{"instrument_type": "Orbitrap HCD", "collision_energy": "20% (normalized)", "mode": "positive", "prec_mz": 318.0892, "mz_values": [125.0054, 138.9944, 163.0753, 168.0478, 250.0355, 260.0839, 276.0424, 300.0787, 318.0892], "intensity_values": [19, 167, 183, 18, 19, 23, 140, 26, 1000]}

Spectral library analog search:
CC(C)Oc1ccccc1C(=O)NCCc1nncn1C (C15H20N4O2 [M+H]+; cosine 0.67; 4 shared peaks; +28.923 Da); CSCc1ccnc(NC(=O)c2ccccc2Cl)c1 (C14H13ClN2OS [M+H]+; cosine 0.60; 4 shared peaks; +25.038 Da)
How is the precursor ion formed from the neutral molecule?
[M+H]+
From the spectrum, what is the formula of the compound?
C17H16ClNO3
Index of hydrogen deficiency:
10
Which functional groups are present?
amide, benzene ring, aryl chloride
Candidate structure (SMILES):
CCCc1cc2c(cc1NC(=O)c1ccccc1Cl)OCO2
